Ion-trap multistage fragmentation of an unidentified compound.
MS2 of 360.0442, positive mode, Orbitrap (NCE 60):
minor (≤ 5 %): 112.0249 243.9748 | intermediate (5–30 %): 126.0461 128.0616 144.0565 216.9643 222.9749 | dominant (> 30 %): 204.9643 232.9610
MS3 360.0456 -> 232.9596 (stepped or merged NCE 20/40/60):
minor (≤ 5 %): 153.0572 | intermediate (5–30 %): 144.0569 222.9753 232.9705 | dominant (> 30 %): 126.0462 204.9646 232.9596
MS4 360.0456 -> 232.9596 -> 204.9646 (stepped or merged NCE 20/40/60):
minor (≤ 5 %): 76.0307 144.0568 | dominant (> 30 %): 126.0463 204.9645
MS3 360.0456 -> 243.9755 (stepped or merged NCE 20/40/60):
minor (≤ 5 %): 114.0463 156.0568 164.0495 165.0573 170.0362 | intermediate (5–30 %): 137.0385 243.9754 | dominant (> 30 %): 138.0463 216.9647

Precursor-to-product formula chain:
C15H15BrN5O+ -(C4H9N5)-> C11H6BrO+ -(CO)-> C10H6Br+
Anyone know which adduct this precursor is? [M+H]+. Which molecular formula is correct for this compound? C15H14BrN5O. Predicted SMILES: CCCn1nnc(NC(=O)c2cccc3c(Br)cccc23)n1.
